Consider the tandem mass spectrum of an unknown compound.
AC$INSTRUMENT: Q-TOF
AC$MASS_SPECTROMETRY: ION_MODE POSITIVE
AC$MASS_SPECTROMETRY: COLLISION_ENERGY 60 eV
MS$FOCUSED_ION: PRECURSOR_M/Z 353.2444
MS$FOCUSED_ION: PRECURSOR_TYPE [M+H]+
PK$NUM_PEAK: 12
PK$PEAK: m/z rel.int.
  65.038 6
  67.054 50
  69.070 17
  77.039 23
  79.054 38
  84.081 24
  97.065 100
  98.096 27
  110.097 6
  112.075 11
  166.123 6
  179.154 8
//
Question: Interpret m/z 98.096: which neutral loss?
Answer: C13H21NO4
Question: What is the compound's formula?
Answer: C19H32N2O4
Question: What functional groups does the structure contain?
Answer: amide; lactam; methoxy; piperidine
Question: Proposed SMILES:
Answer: COCC1(C(=O)N2CCC(CN3CCCCC3=O)CC2)CCOCC1
Question: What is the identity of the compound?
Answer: 1-({1-[4-(methoxymethyl)oxane-4-carbonyl]piperidin-4-yl}methyl)piperidin-2-one
